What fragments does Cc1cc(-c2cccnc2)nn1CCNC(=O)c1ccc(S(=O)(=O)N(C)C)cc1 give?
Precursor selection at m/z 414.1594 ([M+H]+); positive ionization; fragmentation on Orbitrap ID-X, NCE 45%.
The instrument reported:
147.0672 7
148.0749 19
160.0862 20 C9H10N3+
186.1019 7
212.0373 27 C9H10NO3S+
255.0798 100 C11H15N2O3S+
262.0979 11
305.1398 19 C18H17N4O+
369.1013 19 C18H17N4O3S+
